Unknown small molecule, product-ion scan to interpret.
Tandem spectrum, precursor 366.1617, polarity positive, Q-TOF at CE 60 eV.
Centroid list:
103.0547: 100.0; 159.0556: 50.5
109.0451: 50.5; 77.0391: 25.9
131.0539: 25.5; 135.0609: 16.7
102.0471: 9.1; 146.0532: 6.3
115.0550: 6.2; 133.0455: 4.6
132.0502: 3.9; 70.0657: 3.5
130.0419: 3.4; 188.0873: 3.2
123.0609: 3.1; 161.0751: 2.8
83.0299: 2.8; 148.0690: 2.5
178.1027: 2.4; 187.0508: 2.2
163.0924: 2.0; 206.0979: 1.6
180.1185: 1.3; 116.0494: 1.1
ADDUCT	[M+H]+
FORMULA	C21H20FN3O2
GROUPS	amide, benzene ring, pyrrolidine, aryl fluoride
SMILES	O=C(Cc1n[nH]c(=O)c2ccccc12)N1CCCC1Cc1cccc(F)c1
